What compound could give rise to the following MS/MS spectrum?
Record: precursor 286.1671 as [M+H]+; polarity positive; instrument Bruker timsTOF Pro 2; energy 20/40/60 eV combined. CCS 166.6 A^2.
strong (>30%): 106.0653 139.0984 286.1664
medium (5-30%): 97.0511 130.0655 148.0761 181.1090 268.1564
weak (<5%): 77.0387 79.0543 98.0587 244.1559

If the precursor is [M+H]+, then M = 286.1671 - 1.0073 = 285.1598 Da.
A 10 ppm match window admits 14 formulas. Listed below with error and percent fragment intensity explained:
C12H20FN5O2 -1.0 ppm, 89%
C13H24N3O2P -2.8 ppm, 36%
C15H19N5O +3.0 ppm, 100%
C15H27NS2 +4.7 ppm, 28%
C12H23N5OS -8.8 ppm, 89%
Best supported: C15H19N5O, mass error +3.0 ppm, RDBE 9.
Annotated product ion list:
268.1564 C15H18N5+, loss of water (H2O)
244.1559 C13H18N5+, loss of ketene (C2H2O)
148.0761 C9H10NO+, loss of C6H10N4
139.0984 C6H11N4+, loss of C9H9NO
130.0655 C9H8N+, loss of C6H12N4O
106.0653 C7H8N+, loss of C8H12N4O
97.0511 C3H5N4+, loss of C12H15NO
77.0387 C6H5+, loss of C9H15N5O; phenyl
Structural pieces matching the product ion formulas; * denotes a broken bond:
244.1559 *Nc1ccccc1CNc1nnc2n1CCCC2
148.0761 *Cc1ccccc1NC(C)=O
139.0984 *Nc1nnc2n1CCCC2
77.0387 *c1ccccc1*
The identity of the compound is CC(=O)Nc1ccccc1CNc1nnc2n1CCCC2, formula C15H19N5O.
